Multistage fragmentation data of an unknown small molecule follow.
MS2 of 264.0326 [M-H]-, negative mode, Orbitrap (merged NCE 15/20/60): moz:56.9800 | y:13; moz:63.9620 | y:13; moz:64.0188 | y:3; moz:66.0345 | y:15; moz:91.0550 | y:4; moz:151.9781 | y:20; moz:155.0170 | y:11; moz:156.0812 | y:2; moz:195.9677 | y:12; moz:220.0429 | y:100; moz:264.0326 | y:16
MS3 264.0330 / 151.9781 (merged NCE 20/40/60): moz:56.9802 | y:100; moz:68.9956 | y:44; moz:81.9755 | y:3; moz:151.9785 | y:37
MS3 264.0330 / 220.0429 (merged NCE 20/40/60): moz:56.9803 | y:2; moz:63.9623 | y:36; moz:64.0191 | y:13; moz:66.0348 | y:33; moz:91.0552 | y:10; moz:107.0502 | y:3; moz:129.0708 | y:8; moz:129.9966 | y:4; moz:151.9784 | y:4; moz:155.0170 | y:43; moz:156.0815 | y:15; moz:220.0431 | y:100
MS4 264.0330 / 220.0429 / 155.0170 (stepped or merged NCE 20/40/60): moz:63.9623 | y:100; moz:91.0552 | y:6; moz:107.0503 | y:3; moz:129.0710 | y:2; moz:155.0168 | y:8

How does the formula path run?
C12H10NO4S-, minus CO2 gives C11H10NO2S-, minus C4H3N gives C7H7O2S-
1. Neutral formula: C12H11NO4S
2. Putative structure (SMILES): Cc1ccc(S(=O)(=O)n2ccc(C(=O)O)c2)cc1
